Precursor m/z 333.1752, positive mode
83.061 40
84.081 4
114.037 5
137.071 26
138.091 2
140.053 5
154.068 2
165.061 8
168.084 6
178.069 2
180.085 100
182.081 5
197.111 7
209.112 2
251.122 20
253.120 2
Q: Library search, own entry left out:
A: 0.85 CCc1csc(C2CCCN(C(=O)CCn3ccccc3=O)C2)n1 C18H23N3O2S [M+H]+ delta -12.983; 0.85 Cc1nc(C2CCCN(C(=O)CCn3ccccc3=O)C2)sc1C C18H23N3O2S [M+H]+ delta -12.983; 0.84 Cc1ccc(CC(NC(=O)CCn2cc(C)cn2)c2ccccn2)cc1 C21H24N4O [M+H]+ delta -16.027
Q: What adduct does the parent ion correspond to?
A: [M+H]+
Q: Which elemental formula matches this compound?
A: C17H24N4OS
Q: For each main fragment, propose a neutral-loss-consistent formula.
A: 251.122 C13H19N2OS+, 197.111 C10H17N2S+, 180.085 C10H14NS+, 168.084 C9H14NS+, 165.061 C9H11NS+, 137.071 C7H9N2O+, 114.037 C5H8NS+, 83.061 C4H7N2+
Q: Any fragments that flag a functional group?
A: 84.081 = tetrahydropyridinium (piperidine type)
Q: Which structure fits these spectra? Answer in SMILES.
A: Cc1cnn(CCC(=O)N2CCCC(c3nc(C)c(C)s3)C2)c1
Q: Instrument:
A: Bruker timsTOF Pro 2
Q: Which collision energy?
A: 40 eV
Q: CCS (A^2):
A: 169.9
